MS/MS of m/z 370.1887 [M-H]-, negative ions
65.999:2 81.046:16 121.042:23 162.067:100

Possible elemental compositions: C19H25N5O3 (+0.6 ppm), C15H31ClFN3O4 (-7.4 ppm), C14H31F2N5S2 (-7.9 ppm), C15H29N7S2 (+9.1 ppm); 49 CHNOPSFCl formulas within 10 ppm
Predicted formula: C19H25N5O3
Label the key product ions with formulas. 162.067 C8H8N3O-, 121.042 C6H5N2O-, 81.046 C4H5N2-
Neutral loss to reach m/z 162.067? C11H16N2O2
Functional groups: amide; pyrazole
Annotation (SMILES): C=CCNC(=O)C1(NC(=O)c2cc(Cn3cc(C)cn3)on2)CCCCC1
Which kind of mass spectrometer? Bruker timsTOF Pro 2
Collision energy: 20/40/60 eV combined
Collision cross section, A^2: 200.3
